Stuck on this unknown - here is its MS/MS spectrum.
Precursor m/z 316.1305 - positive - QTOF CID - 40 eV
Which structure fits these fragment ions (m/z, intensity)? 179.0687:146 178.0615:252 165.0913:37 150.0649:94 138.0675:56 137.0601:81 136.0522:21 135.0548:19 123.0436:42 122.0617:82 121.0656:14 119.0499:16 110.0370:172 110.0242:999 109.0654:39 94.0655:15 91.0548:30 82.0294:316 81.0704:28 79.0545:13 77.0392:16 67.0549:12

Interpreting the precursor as [M+H]+ gives M = 316.1305 - 1.0073, i.e. 315.1232 Da.
A 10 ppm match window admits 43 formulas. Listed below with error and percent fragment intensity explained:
C13H18FN3O5 +0.6 ppm, 100%
C9H17N9O2S +2.0 ppm, 100%
C16H17N3O4 +4.2 ppm, 100%
C13H21N3O4S -6.5 ppm, 100%
Parsimony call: C16H17N3O4 (+4.2 ppm, RDBE 10) beats C13H18FN3O5, which covers the fragments equally but needs more heteroatom kinds.
Top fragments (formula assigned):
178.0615 C8H8N3O2+, loss of C8H10O2
165.0913 C10H13O2+, loss of C6H5N3O2
150.0649 C7H8N3O+, loss of C9H10O3
138.0675 C6H8N3O+, loss of C10H10O3
137.0601 C8H9O2+, loss of C8H9N3O2
123.0436 C7H7O2+, loss of C9H11N3O2
109.0654 C7H9O+, loss of C9H9N3O3
91.0548 C7H7+, loss of C9H11N3O4
82.0294 C4H4NO+, loss of C12H14N2O3
Parts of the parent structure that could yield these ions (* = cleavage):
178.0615 *C(C)c1nnc(-c2ocnc2C)o1
165.0913 *C(C)Oc1ccc(OCC)cc1
137.0601 *Oc1ccc(OCC)cc1
123.0436 *COc1ccc(O*)cc1
Hence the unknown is CCOc1ccc(OC(C)c2nnc(-c3ocnc3C)o2)cc1, corresponding to C16H17N3O4.
